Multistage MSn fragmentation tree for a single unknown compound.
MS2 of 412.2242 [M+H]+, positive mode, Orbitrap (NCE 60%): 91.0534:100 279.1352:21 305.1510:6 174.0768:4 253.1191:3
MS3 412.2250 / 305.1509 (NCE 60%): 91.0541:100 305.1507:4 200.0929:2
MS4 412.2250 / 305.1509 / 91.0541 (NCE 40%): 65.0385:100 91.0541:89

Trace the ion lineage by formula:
C24H26N7+, minus C7H9N gives C17H17N6+, minus C10H10N6 gives C7H7+
FORMULA	C24H25N7
SMILES	c1ccc(CNc2nc(N3CCN(Cc4ccccc4)CC3)nc3nccnc23)cc1
NAME	N-benzyl-2-(4-benzylpiperazin-1-yl)pteridin-4-amine
